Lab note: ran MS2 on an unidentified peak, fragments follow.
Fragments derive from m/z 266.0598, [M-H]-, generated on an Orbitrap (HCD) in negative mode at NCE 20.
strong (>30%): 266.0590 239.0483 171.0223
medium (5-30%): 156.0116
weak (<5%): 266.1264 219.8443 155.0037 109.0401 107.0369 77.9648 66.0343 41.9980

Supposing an [M-H]- ion, M works out to 266.0598 + 1.0073 = 267.0671 Da.
Formula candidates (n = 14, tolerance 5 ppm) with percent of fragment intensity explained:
C10H15ClFNO4 -1.1 ppm, 81%
C9H15F2N3S2 -1.8 ppm, 30%
C11H13N3O3S -2.6 ppm, 99%
C9H7F2N7O -3.5 ppm, 96%
C11H10F5NO -4.4 ppm, 33%
A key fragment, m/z 155.0037, matches C6H5NO2S- derived from C11H13N3O3S and has no counterpart in C9H7F2N7O.
Top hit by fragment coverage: C11H13N3O3S [-2.6 ppm, RDBE 7]
Annotated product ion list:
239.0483 C10H11N2O3S-, loss of hydrogen cyanide (CHN)
171.0223 C6H7N2O2S-, loss of C5H5NO
156.0116 C6H6NO2S-, loss of C5H6N2O
To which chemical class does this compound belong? Benzenesulfonamides
Structure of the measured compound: sulfisoxazole, C11H13N3O3S, Cc1noc(NS(=O)(=O)c2ccc(N)cc2)c1C.
